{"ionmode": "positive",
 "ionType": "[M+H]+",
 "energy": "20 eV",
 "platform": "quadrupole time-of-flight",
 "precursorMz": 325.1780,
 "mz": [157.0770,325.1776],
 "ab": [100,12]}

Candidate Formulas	C17H20N6O (+2.7 ppm), C16H25ClN4O (-3.0 ppm), C16H30ClFOS (+5.3 ppm), C14H26F2N2O2S (+7.5 ppm); 35 CHNOPSFCl formulas within 10 ppm
Formula	C17H20N6O
Smiles	COC1CN(Cc2cnn(-c3ccccc3)c2)CC1c1c[nH]nn1
